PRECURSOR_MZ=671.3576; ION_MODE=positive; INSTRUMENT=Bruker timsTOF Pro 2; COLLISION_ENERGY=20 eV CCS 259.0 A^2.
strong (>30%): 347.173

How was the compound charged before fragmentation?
[2M+Na]+
Best-fit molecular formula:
C20H24N2O2
